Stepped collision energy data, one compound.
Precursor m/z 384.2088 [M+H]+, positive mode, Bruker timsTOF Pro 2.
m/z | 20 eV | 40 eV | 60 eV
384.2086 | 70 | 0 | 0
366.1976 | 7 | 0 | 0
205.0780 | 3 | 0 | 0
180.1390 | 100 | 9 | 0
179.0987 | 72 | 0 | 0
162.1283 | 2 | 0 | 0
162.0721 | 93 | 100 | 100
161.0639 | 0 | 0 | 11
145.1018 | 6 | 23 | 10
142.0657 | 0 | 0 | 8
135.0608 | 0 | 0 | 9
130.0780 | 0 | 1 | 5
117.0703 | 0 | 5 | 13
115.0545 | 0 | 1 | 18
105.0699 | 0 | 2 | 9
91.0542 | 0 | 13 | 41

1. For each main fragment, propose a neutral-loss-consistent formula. 179.0987 C10H12FN2+, 162.0721 C10H9FN+, 161.0639 C10H8FN+, 117.0703 C9H9+, 115.0545 C9H7+, 91.0542 C7H7+
2. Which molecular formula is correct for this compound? C22H26FN3O2
3. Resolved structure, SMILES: CC(CO)(CNC(=O)NCCc1c[nH]c2ccc(F)cc12)Cc1ccccc1
